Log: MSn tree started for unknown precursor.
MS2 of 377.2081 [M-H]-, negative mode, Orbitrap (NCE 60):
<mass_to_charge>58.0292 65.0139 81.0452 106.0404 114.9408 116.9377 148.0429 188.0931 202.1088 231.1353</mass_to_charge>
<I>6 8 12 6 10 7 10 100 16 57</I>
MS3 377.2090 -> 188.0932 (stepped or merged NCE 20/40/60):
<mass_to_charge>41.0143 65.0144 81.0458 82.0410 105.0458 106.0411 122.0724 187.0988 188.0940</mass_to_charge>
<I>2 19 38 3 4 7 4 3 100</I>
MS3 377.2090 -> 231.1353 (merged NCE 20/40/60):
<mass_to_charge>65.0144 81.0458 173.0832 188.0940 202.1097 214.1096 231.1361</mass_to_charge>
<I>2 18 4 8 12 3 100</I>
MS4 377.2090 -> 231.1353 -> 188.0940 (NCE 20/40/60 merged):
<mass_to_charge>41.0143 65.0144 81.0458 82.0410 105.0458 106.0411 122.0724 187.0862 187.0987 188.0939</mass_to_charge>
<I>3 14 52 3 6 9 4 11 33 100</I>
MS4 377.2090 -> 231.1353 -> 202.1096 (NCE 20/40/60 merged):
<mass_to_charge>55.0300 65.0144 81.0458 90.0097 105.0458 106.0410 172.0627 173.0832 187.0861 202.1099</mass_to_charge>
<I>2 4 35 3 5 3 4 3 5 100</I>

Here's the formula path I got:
C21H25N6O- -(C12H15NO)-> C9H10N5-
C21H25N6O- -(C10H10O)-> C11H15N6- -(C2H5N)-> C9H10N5-
C21H25N6O- -(C10H10O)-> C11H15N6- -(CH3N)-> C10H12N5-
FORMULA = C21H26N6O
SMILES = Cc1nc(NCCNC(=O)CCCc2ccccc2)cc(-n2ccnc2C)n1
